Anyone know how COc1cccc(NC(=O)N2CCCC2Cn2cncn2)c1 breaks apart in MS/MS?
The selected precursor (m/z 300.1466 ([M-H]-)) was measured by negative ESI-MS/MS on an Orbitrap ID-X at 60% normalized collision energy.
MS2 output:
mz,intensity,formula
68.0249,999,C2H2N3-
107.0371,316,
122.0606,114,C7H8NO-
